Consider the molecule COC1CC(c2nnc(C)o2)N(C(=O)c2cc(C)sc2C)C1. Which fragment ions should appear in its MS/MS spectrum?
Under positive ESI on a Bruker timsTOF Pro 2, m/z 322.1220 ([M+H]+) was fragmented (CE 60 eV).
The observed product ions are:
67.0554	2 = C5H7+
70.9962	3
77.0397	17
78.0469	9
85.0119	3
111.0272	54 = C6H7S+
139.0221	100 = C7H7OS+
